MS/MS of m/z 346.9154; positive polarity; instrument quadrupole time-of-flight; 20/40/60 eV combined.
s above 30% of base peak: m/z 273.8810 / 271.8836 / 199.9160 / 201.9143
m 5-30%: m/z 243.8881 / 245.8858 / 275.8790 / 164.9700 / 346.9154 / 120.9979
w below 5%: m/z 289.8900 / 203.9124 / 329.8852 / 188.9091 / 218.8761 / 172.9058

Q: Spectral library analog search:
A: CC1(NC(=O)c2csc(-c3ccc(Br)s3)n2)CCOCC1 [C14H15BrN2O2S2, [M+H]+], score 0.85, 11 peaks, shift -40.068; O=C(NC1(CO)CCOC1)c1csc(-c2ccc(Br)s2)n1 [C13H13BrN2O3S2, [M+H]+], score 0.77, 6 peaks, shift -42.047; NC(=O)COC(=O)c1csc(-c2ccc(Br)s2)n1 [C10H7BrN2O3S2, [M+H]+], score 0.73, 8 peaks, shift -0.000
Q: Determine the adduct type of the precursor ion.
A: [M+H]+
Q: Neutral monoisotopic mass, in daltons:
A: 345.9081
Q: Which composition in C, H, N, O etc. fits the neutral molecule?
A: C10H7BrN2O3S2
Q: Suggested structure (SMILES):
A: NC(=O)COC(=O)c1csc(-c2cc(Br)cs2)n1
